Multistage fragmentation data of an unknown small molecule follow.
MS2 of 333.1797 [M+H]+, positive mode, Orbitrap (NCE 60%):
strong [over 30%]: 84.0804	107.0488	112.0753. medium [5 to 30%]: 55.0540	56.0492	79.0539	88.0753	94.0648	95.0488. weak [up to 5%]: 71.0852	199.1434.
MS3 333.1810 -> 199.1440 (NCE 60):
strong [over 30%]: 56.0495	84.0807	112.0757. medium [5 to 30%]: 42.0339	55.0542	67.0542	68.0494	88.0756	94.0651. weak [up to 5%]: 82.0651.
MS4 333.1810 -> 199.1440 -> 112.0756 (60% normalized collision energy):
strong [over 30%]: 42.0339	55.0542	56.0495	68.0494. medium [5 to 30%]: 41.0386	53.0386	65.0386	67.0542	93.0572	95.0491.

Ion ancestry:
C18H25N2O4+ -(C8H6O2)-> C10H19N2O2+ -(C4H9NO)-> C6H10NO+
{"formula": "C18H24N2O4", "smiles": "O=C(Cc1cccc(O)c1)N1CCC(C(=O)N2CCOCC2)CC1", "name": "2-(3-hydroxyphenyl)-1-[4-(morpholine-4-carbonyl)piperidin-1-yl]ethan-1-one"}
